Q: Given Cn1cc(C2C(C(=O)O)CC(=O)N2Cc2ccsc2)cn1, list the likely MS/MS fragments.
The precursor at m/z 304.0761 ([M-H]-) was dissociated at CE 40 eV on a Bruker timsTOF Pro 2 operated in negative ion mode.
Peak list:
83.0145:136 [C4H3O2-],94.0672:999,98.0255:124 [C4H4NO2-],106.0528:440,194.0289:198 [C9H8NO2S-]
CCS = 175.5
